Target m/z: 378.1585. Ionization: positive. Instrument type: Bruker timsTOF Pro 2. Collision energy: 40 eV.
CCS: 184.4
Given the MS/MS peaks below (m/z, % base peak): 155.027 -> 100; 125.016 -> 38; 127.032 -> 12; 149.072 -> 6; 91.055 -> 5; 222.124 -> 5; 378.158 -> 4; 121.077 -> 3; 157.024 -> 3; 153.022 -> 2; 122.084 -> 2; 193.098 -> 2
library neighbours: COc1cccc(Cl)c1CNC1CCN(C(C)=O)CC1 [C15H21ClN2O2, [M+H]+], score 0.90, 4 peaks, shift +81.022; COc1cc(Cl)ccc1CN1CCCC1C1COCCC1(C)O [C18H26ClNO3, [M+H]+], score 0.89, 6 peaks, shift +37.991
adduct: [M+H]+
formula: C19H24ClN3O3
smiles: COc1ccc(Cl)cc1CN(C)C(=O)c1c2c(nn1C)C(C)OC(C)C2
